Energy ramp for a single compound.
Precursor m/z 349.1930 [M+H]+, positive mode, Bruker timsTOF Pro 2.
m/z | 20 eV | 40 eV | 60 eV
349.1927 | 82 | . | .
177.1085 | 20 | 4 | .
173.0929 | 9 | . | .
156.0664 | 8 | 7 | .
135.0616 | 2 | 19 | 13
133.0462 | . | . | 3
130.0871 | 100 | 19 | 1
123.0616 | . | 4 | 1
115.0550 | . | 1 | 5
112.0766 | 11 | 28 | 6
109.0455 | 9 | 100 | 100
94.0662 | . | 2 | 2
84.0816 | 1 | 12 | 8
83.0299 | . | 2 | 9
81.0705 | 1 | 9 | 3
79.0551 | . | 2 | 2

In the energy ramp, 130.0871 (C6H12NO2+) starts as the base peak and 109.0455 (C7H6F+) ends as it.
{"fragments": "177.1085 C12H14F+, 135.0616 C9H8F+, 130.0871 C6H12NO2+, 112.0766 C6H10NO+, 109.0455 C7H6F+, 84.0816 C5H10N+", "formula": "C19H25FN2O3", "smiles": "C(=O)(NC(c1cccc(F)c1)C1CCCC1)N1CCC(C(=O)O)CC1"}
